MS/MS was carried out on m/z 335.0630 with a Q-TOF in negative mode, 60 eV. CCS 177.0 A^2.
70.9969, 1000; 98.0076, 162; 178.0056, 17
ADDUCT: [M-H]-
NEUTRAL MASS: 336.0699
CANDIDATE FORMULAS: C16H17ClN2O2S (+1.0 ppm), C13H18ClFN2O3S (-2.4 ppm), C10H13FN4O8 (-4.4 ppm); 108 CHNOPSFCl formulas within 10 ppm
FORMULA: C16H17ClN2O2S
NAME: N-[4-(4-chlorophenyl)oxan-4-yl]-4-methyl-1,3-thiazole-5-carboxamide
SMILES: Cc1ncsc1C(=O)NC1(c2ccc(Cl)cc2)CCOCC1
